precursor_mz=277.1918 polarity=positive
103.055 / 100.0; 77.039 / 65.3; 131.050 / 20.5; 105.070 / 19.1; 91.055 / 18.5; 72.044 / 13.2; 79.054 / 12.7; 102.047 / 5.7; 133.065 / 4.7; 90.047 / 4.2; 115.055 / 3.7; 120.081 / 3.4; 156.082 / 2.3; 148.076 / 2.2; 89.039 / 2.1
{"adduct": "[M+H]+", "formula": "C16H24N2O2", "precursor_ion": "C16H25N2O2+", "fragments": "131.050 C9H7O+, 103.055 C8H7+, 77.039 C6H5+", "smiles": "CCC(C)C(=O)NCCc1cccc(C(=O)N(C)C)c1", "instrument": "Bruker timsTOF Pro 2", "collision_energy": "60 eV", "ccs": "163.3"}
